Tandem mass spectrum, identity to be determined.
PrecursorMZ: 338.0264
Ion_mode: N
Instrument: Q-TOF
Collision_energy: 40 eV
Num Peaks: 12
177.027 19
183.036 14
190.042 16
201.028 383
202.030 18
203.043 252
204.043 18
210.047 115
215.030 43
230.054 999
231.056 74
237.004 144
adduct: [M-H]-
neutral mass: 339.0335
precursor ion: C13H7ClF2N5O2-
formula: C13H8ClF2N5O2
rdbe: 11
groups: carboxylic acid, benzene ring, imidazole, aryl fluoride
smiles: O=C(O)Cn1cc(C=C(Cl)c2nc3cc(F)c(F)cc3[nH]2)nn1
